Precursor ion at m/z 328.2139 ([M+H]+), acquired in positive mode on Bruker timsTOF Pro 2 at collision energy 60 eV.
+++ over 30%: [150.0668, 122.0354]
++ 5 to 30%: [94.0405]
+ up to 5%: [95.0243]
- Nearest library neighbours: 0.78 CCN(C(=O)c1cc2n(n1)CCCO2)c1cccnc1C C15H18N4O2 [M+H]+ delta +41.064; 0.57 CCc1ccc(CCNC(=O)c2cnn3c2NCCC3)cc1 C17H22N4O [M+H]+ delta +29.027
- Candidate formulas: C15H26FN5O2 (-1.3 ppm), C18H25N5O (+2.2 ppm), C14H30FNO6 (+2.8 ppm), C16H30N3O2P (-2.9 ppm), C12H27F2N5O3 (-4.8 ppm); 17 CHNOPSFCl formulas within 10 ppm
- what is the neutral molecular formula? C18H25N5O
- Major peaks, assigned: 150.0668 C7H8N3O+, 122.0354 C5H4N3O+, 94.0405 C4H4N3+
- Name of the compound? N-[2-(dimethylamino)-2-(4-methylphenyl)ethyl]-4H,5H,6H,7H-pyrazolo[1,5-a]pyrimidine-3-carboxamide
- Putative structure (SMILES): Cc1ccc(C(CNC(=O)c2cnn3c2NCCC3)N(C)C)cc1
